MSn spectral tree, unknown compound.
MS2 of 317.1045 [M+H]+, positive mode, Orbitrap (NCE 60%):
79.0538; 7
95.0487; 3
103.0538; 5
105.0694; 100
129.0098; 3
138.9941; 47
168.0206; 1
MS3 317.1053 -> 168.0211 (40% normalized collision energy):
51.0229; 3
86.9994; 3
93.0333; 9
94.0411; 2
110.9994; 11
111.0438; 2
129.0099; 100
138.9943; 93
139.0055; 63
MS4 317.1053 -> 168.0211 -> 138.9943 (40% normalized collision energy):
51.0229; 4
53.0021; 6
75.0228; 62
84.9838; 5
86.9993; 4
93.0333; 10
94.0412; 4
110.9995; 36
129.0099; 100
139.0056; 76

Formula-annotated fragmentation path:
C17H18ClN2O2+ -(C9H11NO)-> C8H7ClNO+ -(CH3N)-> C7H4ClO+
So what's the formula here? C17H17ClN2O2. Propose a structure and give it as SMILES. CC(NC(=O)CNC(=O)c1cccc(Cl)c1)c1ccccc1.
